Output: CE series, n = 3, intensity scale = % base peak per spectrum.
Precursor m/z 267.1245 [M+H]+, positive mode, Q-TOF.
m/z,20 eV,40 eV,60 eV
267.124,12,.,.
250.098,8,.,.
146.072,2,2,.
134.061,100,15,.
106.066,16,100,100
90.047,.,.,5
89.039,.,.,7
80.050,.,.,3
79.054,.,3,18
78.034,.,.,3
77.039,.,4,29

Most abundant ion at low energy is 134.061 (C8H8NO+); at high energy it is 106.066 (C7H8N+).
Fragments: 134.061 C8H8NO+, 106.066 C7H8N+, 79.054 C6H7+, 77.039 C6H5+
Formula: C15H14N4O
Smiles: CN(Cc1ccc(C(N)=O)cc1)c1ccc(C#N)cn1
